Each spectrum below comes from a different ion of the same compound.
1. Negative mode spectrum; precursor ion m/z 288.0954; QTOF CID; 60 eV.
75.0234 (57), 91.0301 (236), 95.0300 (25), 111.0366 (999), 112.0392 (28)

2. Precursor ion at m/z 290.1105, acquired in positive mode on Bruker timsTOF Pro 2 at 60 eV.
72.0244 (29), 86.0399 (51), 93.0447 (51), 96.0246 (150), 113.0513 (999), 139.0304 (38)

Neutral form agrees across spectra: 289.1027 from 288.0954 as [M-H]-, 289.1032 from 290.1105 as [M+H]+.
formula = C15H13F2N3O
fragments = from the [M+H]+ precursor, 139.0304 C6H4FN2O+, 113.0513 C5H6FN2+, 96.0246 C5H3FN+, 93.0447 C5H5N2+
smiles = O=C(Nc1ccncc1F)NC1CC1c1ccccc1F
